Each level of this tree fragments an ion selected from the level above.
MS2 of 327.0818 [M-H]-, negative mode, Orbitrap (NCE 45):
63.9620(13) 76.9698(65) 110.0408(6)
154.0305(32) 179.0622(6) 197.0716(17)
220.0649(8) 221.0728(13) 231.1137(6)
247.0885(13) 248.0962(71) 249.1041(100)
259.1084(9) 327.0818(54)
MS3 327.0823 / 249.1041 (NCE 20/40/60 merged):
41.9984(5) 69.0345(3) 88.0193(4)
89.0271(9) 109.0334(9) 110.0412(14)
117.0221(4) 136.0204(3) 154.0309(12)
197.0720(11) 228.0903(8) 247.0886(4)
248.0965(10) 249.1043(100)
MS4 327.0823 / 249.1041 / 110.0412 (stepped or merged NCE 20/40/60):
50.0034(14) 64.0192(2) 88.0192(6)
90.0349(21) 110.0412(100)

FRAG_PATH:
C14H16FN2O4S-, minus CH2O2S gives C13H14FN2O2-, minus C7H9NO2 gives C6H5FN-
Question: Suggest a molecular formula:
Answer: C14H17FN2O4S
Question: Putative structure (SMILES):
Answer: CS(=O)(=O)Nc1cc(C(=O)N2CCOCC23CC3)ccc1F
